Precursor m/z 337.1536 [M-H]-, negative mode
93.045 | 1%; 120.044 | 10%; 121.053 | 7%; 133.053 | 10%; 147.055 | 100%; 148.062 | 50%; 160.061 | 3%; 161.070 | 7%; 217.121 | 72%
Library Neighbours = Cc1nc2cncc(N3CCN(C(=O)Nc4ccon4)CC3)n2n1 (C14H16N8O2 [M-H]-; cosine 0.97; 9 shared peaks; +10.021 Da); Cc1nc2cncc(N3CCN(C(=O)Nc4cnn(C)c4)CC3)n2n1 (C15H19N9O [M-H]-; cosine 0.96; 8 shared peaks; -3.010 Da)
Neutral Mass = 338.1604
Candidate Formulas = C10H23ClF4N6 (0.0 ppm), C16H18N8O (+1.5 ppm), C14H26O9 (+9.4 ppm), C17H23FN2O4 (-9.8 ppm); 45 CHNOPSFCl formulas within 10 ppm
Formula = C16H18N8O
Smiles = Cc1nc2cncc(N3CCN(C(=O)Nc4ccncc4)CC3)n2n1
Instrument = Bruker timsTOF Pro 2
Collision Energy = 40 eV
Ccs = 188.6
